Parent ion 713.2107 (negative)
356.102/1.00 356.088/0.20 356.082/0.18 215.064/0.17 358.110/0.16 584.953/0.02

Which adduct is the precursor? [2M-H]-
Provide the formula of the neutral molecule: C16H15F4N3O2
Which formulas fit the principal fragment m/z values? 215.064 C9H9F2N2O2-
What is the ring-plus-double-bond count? 9
Structural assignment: CC(=O)N1CC(NC(=O)c2ccc(F)c(C#N)c2)CCC1C(F)(F)F
Which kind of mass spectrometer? Bruker timsTOF Pro 2
CE: 40 eV
Collision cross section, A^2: 252.2
